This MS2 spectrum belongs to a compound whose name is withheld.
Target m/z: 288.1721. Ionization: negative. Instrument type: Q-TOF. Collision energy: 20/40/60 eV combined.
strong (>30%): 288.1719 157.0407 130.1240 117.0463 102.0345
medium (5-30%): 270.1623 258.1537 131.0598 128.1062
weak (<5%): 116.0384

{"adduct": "[M-H]-", "formula": "C16H23N3O2", "smiles": "CC(CO)(CCCC)NC(=O)CNc1ccc(C#N)cc1"}
